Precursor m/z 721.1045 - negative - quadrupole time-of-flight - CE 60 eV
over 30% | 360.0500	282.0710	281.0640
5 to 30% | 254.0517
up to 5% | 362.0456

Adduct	[2M-H]-
Formula	C16H15N3O3S2
Fragments	282.0710 C15H12N3OS-
Smiles	Cc1nc2ccc(NC(=O)c3cccc(NS(C)(=O)=O)c3)cc2s1
